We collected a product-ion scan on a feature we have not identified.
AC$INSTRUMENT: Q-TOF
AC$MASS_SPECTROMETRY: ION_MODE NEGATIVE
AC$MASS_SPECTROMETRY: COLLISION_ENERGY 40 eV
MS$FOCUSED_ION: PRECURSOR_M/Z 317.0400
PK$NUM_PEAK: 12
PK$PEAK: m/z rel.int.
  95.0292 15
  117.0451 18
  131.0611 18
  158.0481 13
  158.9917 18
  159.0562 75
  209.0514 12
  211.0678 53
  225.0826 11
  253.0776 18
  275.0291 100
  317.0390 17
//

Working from [M-H]-: M = 317.0400 + 1.0073 = 318.0473 Da.
A 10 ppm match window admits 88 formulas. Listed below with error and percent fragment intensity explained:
C15H11FN2O3S -0.5 ppm, 96%
C7H13ClF2N6O2S -1.4 ppm, 72%
C9H12FN6O2PS +2.7 ppm, 87%
C8H17ClFN4O2PS -3.0 ppm, 85%
C12H12F2N2O4S -4.1 ppm, 87%
Going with C15H11FN2O3S here - most fragments fit it, -0.5 ppm off, RDBE 11.
Key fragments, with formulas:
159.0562 C9H7N2O-, loss of C6H3FO2S
158.9917 C6H4FO2S-, loss of C9H6N2O
158.0481 C9H6N2O-, loss of C6H4FO2S
131.0611 C8H7N2-, loss of C7H3FO3S
Structural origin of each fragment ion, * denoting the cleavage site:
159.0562 *Nc1cccc(-c2ncco2)c1
158.9917 *S(=O)(=O)c1cccc(F)c1
158.0481 *Nc1cccc(-c2ncco2)c1
Structure: O=S(=O)(Nc1cccc(-c2ncco2)c1)c1cccc(F)c1 (C15H11FN2O3S).
